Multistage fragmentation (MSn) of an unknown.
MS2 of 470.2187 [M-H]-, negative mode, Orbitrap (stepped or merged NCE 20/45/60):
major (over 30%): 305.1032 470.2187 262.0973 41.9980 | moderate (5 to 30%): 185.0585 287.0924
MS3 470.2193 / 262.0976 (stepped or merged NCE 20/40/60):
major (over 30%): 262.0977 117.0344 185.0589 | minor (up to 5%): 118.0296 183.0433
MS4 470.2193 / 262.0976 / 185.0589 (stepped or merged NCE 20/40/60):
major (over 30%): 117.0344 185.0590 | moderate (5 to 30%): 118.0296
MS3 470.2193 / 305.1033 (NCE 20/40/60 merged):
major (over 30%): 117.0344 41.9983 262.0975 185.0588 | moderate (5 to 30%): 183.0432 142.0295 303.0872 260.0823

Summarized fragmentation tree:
C27H28N5O3-, minus C11H16N2O2 gives C16H12N3O-, minus C6H5 gives C10H7N3O-
C27H28N5O3-, minus C10H15NO gives C17H13N4O2-
1. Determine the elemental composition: C27H29N5O3
2. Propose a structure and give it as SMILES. C=CC(=O)N1CCC(C2CCNc3c(C(N)=O)c(-c4ccc(Oc5ccccc5)cc4)nn32)CC1
3. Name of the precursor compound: Zanubrutinib
